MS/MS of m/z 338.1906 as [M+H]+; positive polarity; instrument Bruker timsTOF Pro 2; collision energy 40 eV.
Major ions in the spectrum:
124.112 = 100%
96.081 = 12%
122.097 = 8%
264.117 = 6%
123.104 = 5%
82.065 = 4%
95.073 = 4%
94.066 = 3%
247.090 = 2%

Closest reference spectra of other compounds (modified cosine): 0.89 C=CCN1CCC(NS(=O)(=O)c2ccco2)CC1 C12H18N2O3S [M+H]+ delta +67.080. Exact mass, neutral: 337.1824. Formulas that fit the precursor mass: C14H25F6NO (-2.1 ppm), C17H27N3O2S (+2.7 ppm), C14H25F2N3O4 (+6.0 ppm), C19H28ClNO2 (+7.3 ppm); 30 CHNOPSFCl formulas within 10 ppm. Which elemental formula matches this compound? C17H27N3O2S. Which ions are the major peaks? 264.117 C13H18N3OS+, 124.112 C8H14N+, 123.104 C8H13N+, 122.097 C8H12N+, 96.081 C6H10N+. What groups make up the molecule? sulfone, tertiary amine, pyridine, piperidine. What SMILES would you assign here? C=CCN1CCC(Nc2ccc(S(=O)(=O)C(C)(C)C)nc2)CC1.
